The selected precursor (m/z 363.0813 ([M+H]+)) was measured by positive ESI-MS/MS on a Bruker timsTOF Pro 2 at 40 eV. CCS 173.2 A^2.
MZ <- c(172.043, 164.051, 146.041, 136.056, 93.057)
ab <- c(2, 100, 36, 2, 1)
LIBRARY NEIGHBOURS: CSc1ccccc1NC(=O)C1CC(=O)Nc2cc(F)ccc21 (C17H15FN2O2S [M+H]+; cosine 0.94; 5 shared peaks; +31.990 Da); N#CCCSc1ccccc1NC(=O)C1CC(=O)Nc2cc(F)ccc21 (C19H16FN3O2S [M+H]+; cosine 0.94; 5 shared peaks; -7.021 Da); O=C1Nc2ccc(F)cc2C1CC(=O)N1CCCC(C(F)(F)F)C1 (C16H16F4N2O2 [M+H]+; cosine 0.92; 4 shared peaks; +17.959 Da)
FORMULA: C17H15FN2O4S
SMILES: CS(=O)(=O)c1ccccc1NC(=O)C1CC(=O)Nc2cc(F)ccc21
